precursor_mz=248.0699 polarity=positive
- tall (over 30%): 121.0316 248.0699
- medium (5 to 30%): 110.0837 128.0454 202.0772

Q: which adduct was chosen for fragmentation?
[M+H]+
Which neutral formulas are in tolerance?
C8H13N3O4S (-0.2 ppm), C6H15F2N3OS2 (+0.7 ppm), C6H7F2N7O2 (-1.2 ppm), C6H15FNO6P (+2.1 ppm), C8H11ClFN5O (-4.0 ppm); 12 CHNOPSFCl formulas within 5 ppm
Anyone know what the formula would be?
C8H13N3O4S
To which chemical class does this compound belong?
Organoheterocyclic compounds > Azoles > Imidazoles
List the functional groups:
sulfone, nitro, imidazole
SMILES:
CCS(=O)(=O)CCn1c([N+](=O)[O-])cnc1C
What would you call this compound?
tinidazole
Instrument:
Orbitrap ID-X
CE:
NCE 20%
